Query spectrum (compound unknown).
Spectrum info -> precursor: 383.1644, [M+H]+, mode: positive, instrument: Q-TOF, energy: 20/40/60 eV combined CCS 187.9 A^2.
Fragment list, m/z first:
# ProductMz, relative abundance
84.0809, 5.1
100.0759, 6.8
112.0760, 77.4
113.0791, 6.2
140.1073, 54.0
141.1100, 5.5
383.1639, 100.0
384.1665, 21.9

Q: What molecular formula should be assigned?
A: C18H26N2O5S
Q: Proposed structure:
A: CC(C)c1ccc(C(=O)O)cc1S(=O)(=O)NCC1(N2CCOCC2)CC1
